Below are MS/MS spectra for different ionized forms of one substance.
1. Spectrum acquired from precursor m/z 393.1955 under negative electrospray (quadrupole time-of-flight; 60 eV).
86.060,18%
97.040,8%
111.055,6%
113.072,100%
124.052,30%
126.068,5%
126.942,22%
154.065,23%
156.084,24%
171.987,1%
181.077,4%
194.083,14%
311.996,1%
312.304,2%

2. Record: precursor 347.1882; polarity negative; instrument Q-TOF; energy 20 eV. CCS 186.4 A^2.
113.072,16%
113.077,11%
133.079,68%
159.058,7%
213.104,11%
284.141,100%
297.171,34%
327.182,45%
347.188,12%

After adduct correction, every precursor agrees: 348.1973 from 393.1955 as [M+HCOO]-, 348.1955 from 347.1882 as [M-H]-.
1. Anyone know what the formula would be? C18H25FN4O2
2. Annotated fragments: from the [M-H]- precursor, 327.182 C18H23N4O2-, 297.171 C17H21N4O-, 284.141 C16H18N3O2-, 133.079 C5H10FN2O-, 113.072 C5H9N2O-
3. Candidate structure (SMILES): Cc1ccc2c(CCNC(=O)NC(C)C(=O)NCCF)cn(C)c2c1
